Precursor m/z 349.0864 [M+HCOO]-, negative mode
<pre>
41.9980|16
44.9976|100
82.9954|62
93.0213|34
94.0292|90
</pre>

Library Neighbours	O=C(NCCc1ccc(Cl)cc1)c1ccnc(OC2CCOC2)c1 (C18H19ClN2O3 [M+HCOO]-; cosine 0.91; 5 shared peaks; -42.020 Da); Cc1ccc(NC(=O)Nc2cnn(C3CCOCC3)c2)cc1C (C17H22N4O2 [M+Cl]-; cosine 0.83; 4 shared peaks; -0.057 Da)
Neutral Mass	304.0882
Formula	C15H16N2O3S
Fragments	94.0292 C5H4NO-, 82.9954 C4H3S-, 41.9980 CNO-
Diagnostic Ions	41.9980 = cyanate
Smiles	O=C(NCc1cccs1)c1ccnc(OC2CCOC2)c1
Instrument	Orbitrap ID-X
Collision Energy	NCE 60%
